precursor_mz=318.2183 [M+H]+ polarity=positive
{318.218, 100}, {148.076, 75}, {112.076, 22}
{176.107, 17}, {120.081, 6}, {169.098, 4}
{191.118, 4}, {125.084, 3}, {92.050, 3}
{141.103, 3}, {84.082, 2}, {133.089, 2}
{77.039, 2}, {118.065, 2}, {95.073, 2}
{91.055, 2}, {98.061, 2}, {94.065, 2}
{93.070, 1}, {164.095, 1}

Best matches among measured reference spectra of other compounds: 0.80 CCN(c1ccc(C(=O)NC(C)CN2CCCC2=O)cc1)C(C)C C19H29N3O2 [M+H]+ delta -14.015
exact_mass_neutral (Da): 317.2103
Candidate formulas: C18H27N3O2 (+2.2 ppm), C13H27F4N3O (+6.3 ppm), C11H24FN9O (+7.1 ppm), C13H25F2N7 (-9.2 ppm); 13 CHNOPSFCl formulas within 10 ppm
Molecular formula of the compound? C18H27N3O2
Contained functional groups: amide, tertiary amine, aniline nitrogen, benzene ring, piperazine, morpholine
Structure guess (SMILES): CCN(CC)c1ccc(C(=O)N2CCN3CCOCC3C2)cc1
Instrument: Bruker timsTOF Pro 2
Energy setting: stepped 20/40/60 eV
Collision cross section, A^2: 187.8
